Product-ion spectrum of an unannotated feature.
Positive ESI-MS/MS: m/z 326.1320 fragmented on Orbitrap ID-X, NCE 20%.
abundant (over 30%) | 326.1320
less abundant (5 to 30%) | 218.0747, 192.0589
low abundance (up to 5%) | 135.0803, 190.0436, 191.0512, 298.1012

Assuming [M+H]+, subtracting the adduct gives 326.1320 - 1.0073 = 325.1247 Da for the neutral.
Mass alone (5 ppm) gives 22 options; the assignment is C18H19N3OS, error -0.5 ppm, RDBE 11.
Interpreting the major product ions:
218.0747 C11H12N3S+, loss of C7H8O
192.0589 C9H10N3S+, loss of C9H10O
135.0803 C9H11O+, loss of C9H9N3S
Structural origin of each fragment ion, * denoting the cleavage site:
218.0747 *CCSc1nnc(C)n1-c1ccccc1
192.0589 *Sc1nnc(C)n1-c1ccccc1
135.0803 *CCOc1ccccc1C
In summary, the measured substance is c1cccc(C)c1OCCSc1nnc(C)n1-c1ccccc1, of composition C18H19N3OS.
Alternative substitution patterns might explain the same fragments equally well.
